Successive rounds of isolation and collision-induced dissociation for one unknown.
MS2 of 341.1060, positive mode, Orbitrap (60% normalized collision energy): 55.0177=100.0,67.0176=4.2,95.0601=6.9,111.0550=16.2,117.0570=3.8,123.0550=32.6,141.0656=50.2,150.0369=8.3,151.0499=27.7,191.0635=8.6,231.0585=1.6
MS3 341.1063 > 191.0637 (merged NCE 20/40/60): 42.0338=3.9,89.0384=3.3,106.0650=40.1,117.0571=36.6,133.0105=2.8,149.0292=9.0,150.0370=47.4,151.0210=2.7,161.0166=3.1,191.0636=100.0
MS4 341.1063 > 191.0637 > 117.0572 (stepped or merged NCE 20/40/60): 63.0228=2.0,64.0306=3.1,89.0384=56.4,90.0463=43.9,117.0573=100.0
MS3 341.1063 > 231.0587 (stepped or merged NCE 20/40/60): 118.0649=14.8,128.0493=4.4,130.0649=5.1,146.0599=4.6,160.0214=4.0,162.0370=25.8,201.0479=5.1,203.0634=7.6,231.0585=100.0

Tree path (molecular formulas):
C17H17N4O2S+ -(C7H6N2O2)-> C10H11N2S+ -(C2H4NS)-> C8H7N+
C17H17N4O2S+ -(C5H6N2O)-> C12H11N2OS+
adduct	[M+H]+
formula	C17H16N4O2S
smiles	Cc1cc(=O)n(CC(=O)Nc2ccccc2-c2csc(C)n2)cn1
